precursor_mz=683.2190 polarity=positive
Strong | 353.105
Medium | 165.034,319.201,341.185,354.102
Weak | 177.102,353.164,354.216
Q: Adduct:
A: [2M+Na]+
Q: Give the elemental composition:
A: C16H18N4O2S
Q: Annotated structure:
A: CCn1c(C)nnc1SCc1ncc(-c2cccc(OC)c2)o1
Q: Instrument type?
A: Bruker timsTOF Pro 2
Q: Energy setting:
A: 20/40/60 eV combined
Q: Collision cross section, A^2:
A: 259.6
